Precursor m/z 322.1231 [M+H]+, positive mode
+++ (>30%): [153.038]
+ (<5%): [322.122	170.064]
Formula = C15H19N3O3S
Precursor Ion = C15H20N3O3S+
Groups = amide; thiophene
Smiles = CCc1sc(C(=O)NC2(c3ncon3)CCOCC2)cc1C
Instrument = Bruker timsTOF Pro 2
Collision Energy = 20 eV
Ccs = 173.5
